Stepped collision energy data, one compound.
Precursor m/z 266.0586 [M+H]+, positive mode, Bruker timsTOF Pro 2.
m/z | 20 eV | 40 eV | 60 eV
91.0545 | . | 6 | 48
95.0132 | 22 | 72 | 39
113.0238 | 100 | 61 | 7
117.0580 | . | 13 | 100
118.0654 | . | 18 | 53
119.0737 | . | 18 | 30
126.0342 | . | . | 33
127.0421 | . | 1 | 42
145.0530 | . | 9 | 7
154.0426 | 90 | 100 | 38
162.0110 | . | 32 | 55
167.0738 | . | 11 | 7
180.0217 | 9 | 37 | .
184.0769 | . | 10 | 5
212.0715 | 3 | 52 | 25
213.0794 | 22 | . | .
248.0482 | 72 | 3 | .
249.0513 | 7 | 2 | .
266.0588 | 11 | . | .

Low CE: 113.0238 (C5H5O3+) most intense. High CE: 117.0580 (C8H7N+) most intense.
FORMULA: C13H12ClNO3
SMILES: O=C(O)C1(C(=O)N2CCc3c(Cl)cccc32)CC1
